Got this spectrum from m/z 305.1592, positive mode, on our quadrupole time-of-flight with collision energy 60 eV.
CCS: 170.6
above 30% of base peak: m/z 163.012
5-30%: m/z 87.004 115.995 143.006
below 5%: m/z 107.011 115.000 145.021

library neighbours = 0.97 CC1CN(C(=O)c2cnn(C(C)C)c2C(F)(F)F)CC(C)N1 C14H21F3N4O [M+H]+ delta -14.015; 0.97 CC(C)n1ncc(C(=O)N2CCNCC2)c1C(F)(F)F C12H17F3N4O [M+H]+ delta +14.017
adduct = [M+H]+
formula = C13H19F3N4O
precursor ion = C13H20F3N4O+
smiles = c1nn(C(C)C)c(C(F)(F)F)c1C(=O)N1CCCNCC1
